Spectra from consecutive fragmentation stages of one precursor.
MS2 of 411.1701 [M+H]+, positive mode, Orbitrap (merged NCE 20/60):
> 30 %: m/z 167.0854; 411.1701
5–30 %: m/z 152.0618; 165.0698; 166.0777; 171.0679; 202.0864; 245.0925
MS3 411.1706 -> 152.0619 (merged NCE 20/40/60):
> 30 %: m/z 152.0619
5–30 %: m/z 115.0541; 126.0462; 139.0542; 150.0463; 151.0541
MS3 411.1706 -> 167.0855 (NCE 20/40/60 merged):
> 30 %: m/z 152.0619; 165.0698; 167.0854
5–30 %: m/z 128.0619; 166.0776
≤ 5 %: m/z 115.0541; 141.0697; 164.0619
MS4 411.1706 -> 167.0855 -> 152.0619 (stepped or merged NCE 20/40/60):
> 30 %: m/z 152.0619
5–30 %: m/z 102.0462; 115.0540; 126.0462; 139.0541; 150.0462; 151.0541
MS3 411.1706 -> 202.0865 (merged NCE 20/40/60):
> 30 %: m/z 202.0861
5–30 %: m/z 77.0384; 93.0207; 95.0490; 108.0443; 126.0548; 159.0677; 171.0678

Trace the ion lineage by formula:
C26H23N2O3+ -(C13H12N2O3)-> C13H11+ -(CH3)-> C12H8+
C26H23N2O3+ -(C14H11NO)-> C12H12NO2+
Which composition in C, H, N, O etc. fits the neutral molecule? C26H22N2O3. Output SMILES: COc1cc(=O)n(-c2ccccc2)cc1C(=O)NC(c1ccccc1)c1ccccc1.
